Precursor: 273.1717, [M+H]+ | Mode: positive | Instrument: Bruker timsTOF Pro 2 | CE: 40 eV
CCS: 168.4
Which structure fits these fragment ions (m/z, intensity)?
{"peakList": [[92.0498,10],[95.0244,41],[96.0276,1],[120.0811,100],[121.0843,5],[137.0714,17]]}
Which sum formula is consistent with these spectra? C15H20N4O
Deduced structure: Cc1cccnc1CCNC(=O)c1ccn(C(C)C)n1
